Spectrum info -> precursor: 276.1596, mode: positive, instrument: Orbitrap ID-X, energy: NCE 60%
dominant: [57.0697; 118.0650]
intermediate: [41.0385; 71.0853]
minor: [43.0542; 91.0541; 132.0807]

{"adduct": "[M+H]+", "candidate_formulas": "C16H21NO3 (+0.7 ppm), C9H21N7OS (-1.8 ppm), C11H22ClN5O (+3.8 ppm), C10H22N5O2P (+4.4 ppm); 6 CHNOPSFCl formulas within 5 ppm", "formula": "C16H21NO3", "precursor_ion": "C16H22NO3+", "fragments": "118.0650 C8H8N+, 71.0853 C5H11+, 57.0697 C4H9+", "diagnostic_ions": "91.0541 = benzyl/tropylium, 57.0697 = butyl cation", "smiles": "CC(C)(C)CC(=O)N1CC(CC(=O)O)c2ccccc21"}
